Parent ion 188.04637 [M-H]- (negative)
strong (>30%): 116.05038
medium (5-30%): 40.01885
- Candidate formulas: C9H7N3O2 (-1.0 ppm), C6H11ClF3N (+2.3 ppm)
- Top-ranked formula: C9H7N3O2
- Structure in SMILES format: O=C(O)c1cnnn1-c1ccccc1
- Instrument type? Orbitrap ID-X
- Collision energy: merged NCE 15/20/60
